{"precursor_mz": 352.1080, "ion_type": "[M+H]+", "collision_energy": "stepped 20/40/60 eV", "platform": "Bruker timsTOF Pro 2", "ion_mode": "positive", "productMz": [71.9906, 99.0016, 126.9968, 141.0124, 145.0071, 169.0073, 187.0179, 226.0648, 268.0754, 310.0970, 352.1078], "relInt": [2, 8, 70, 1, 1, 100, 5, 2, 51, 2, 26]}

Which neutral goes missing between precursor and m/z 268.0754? C3H4N2O
Formula: C14H17N5O4S
Q: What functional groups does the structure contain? amide; methoxy; pyrrolidine; thiazole
Report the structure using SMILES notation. COC1CC(c2nc(C)no2)N(C(=O)c2csc(NC(C)=O)n2)C1
Identify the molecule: N-{4-[(2R,4S)-4-methoxy-2-(3-methyl-1,2,4-oxadiazol-5-yl)pyrrolidine-1-carbonyl]-1,3-thiazol-2-yl}acetamide
